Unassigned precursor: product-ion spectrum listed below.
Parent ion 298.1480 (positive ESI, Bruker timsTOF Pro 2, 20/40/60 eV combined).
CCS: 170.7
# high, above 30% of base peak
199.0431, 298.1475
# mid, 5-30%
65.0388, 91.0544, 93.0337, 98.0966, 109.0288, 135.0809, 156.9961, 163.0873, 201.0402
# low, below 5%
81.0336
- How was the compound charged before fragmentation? [M+H]+
- Which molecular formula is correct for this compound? C15H23NO3S
- Structure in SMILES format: c1cc(S(=O)(=O)N2CCC(C)CC2)ccc1OCCC
